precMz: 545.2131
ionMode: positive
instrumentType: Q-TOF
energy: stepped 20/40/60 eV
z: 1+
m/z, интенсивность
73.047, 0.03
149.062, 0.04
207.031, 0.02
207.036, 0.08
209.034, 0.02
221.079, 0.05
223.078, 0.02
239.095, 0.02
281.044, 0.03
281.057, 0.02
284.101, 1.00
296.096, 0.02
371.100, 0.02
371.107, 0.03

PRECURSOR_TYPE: [2M+Na]+. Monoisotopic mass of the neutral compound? 261.1113. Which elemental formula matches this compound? C13H15N3O3. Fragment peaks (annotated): 284.101 C13H15N3NaO3+. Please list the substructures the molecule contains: amide; piperidine; furan. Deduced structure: Cc1noc(C2CCN(C(=O)c3ccoc3)CC2)n1.
